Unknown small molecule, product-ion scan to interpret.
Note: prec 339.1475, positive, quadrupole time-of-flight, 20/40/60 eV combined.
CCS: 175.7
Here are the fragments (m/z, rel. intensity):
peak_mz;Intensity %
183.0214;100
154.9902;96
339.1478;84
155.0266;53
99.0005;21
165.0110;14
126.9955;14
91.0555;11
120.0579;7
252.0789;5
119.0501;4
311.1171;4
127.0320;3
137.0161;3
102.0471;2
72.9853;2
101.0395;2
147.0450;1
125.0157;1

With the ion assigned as [M+H]+, the free molecule has mass 339.1475 - 1.0073 = 338.1402.
Filtering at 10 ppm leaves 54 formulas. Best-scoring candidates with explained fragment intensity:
C17H23ClN2O3 +1.5 ppm, 100%
C16H23N2O4P +2.0 ppm, 99%
C11H18N10OS +4.9 ppm, 100%
Both C17H23ClN2O3 and C11H18N10OS annotate the same product ions, yet the formula is C17H23ClN2O3 (+1.5 ppm, RDBE 7).
Going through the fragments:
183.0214 C9H8ClO2+, loss of C8H16N2O
165.0110 C9H6ClO+, loss of C8H18N2O2
155.0266 C8H8ClO+, loss of C9H16N2O2
154.9902 C7H4ClO2+, loss of C10H20N2O
126.9955 C6H4ClO+, loss of C11H20N2O2
99.0005 C5H4Cl+, loss of C12H20N2O3
91.0555 C7H7+, loss of C10H17ClN2O3
Fragment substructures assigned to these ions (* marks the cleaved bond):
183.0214 *C(=O)c1ccc(Cl)cc1OCC
155.0266 *c1ccc(Cl)cc1OCC
154.9902 *Oc1cc(Cl)ccc1C(*)=O
126.9955 *Oc1cc(Cl)ccc1*
Output: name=4-[1-(4-chloro-2-ethoxybenzoyl)pyrrolidin-3-yl]morpholine; formula=C17H23ClN2O3; smiles=CCOc1cc(Cl)ccc1C(=O)N1CCC(N2CCOCC2)C1
